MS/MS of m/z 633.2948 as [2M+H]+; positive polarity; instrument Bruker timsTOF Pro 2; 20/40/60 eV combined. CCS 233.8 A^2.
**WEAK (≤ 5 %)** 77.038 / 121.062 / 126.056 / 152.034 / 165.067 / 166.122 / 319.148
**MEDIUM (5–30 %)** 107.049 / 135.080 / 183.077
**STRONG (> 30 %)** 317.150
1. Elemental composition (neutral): C17H20N2O4
2. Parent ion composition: C34H41N4O8+
3. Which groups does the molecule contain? amide, phenol, methoxy, benzene ring, pyridine
4. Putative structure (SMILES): COc1cc(=O)[nH]cc1C(=O)N(C)C(C)Cc1ccc(O)cc1
